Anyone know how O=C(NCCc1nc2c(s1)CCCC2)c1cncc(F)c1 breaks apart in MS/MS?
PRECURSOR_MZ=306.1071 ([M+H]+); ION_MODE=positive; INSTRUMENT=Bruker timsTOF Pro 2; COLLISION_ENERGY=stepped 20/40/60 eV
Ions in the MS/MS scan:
166.069 / 100, 306.108 / 29 [C15H17FN3OS+], 138.038 / 14 [C7H8NS+], 79.055 / 5, 77.039 / 3, 113.043 / 2, 96.025 / 2 [C5H3FN+]
CCS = 172.9
